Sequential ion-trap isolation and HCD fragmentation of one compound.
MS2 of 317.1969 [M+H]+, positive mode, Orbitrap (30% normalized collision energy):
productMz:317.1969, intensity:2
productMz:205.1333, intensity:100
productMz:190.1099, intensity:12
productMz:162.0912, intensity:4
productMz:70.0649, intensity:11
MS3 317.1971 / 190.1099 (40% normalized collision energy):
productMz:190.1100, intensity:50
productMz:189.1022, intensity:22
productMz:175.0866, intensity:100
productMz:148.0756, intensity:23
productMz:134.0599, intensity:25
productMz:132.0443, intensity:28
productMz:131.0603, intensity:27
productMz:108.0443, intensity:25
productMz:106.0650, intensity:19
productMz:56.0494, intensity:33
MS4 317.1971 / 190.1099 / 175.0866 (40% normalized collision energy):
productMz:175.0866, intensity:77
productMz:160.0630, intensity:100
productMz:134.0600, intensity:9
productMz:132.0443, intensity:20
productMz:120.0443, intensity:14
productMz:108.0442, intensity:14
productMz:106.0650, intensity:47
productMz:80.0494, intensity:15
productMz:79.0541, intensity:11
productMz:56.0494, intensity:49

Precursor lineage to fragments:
C17H25N4O2+, minus C6H11N2O gives C11H14N2O+, minus CH3 gives C10H11N2O+
Question: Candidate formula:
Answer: C17H24N4O2
Question: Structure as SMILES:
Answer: COc1ccccc1N1CCN(Cc2nc(C(C)C)no2)CC1
